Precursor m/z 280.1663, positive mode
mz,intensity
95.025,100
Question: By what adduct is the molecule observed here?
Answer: [M+H]+
Question: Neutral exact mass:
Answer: 279.1583
Question: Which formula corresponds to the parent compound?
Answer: C14H21N3O3
Question: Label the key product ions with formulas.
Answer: 95.025 C4H3N2O+
Question: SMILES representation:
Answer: C(=O)(c1ccn(C2CCCC2)n1)N(CC)CCC(=O)O
Question: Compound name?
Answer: 3-[1-(1-cyclopentyl-1H-pyrazol-3-yl)-N-ethylformamido]propanoic acid
Question: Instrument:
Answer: Bruker timsTOF Pro 2
Question: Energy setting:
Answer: 60 eV
Question: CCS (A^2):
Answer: 166.4
